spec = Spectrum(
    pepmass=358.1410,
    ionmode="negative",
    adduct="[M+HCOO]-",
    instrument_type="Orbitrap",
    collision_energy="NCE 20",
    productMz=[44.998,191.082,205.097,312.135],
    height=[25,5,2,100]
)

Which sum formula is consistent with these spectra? C17H19N3O3
In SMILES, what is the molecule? O=C(NCC(O)c1ccccn1)c1ccnc(OCC2CC2)c1
